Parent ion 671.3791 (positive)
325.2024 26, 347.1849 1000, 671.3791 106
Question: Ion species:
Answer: [2M+Na]+
Question: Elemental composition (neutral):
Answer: C19H24N4O
Question: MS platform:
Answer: Bruker timsTOF Pro 2
Question: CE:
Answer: 20/40/60 eV combined
Question: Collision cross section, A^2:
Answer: 258.0
